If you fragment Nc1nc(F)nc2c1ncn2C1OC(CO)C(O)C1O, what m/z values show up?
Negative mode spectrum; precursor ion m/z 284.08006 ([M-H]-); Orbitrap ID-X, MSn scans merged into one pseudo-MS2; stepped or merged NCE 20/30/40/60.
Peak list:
152.03763:100 132.03139:27 66.00956:21 284.07922:13 105.02066:2 194.04839:2
